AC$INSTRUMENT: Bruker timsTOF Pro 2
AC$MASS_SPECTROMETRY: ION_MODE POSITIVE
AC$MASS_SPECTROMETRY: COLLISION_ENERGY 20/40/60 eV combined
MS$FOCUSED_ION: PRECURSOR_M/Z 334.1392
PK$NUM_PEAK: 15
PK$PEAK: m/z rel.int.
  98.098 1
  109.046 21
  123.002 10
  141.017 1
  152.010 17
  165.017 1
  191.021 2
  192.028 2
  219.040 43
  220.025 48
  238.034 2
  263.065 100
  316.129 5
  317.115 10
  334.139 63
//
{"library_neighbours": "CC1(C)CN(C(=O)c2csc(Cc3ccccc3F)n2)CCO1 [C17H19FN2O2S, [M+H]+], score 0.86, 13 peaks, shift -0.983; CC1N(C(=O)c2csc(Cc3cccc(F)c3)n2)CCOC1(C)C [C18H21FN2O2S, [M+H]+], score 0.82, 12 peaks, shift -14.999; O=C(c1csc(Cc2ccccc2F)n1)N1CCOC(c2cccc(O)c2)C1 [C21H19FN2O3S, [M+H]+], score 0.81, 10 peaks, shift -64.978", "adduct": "[M+H]+", "candidate_formulas": "C12H15F4N7 (-1.7 ppm), C17H20FN3OS (+2.4 ppm), C18H21FNO2P (+7.6 ppm), C9H19ClF3N7O (+8.3 ppm), C17H17F2N3O2 (+9.1 ppm); 53 CHNOPSFCl formulas within 10 ppm", "formula": "C17H20FN3OS", "precursor_ion": "C17H21FN3OS+", "fragments": "317.115 C17H18FN2OS+, 316.129 C17H19FN3S+, 263.065 C13H12FN2OS+, 220.025 C11H7FNOS+, 219.040 C11H8FN2S+, 109.046 C7H6F+", "diagnostic_ions": "109.046 = fluorobenzyl", "smiles": "CC1(C)CN(C(=O)c2csc(Cc3cccc(F)c3)n2)CCN1", "name": "1-{2-[(3-fluorophenyl)methyl]-1,3-thiazole-4-carbonyl}-3,3-dimethylpiperazine"}
